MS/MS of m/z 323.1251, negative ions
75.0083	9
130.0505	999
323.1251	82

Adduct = [M-H]-
Neutral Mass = 324.1321
Formula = C15H20N2O6
Fragments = 130.0505 C5H8NO3-
Groups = carboxylic acid; methoxy; urea; benzene ring; morpholine
Smiles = COc1ccc(OCCNC(=O)N2CCOC(C(=O)O)C2)cc1
Instrument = Orbitrap ID-X
Collision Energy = stepped or merged NCE 15/20/60
